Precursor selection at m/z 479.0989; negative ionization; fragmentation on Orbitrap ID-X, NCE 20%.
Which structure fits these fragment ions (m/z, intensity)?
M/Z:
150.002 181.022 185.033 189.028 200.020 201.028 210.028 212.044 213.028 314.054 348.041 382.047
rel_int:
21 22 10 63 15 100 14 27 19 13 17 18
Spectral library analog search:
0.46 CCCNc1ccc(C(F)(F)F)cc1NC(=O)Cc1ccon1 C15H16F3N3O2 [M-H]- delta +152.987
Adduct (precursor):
[M-H]-
Proposed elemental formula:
C21H19F3N4O4S
Deduce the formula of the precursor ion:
C21H18F3N4O4S-
Candidate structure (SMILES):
Cc1cc(CSc2ccccc2C(=O)NCCNc2ccc(C(F)(F)F)cc2[N+](=O)[O-])on1
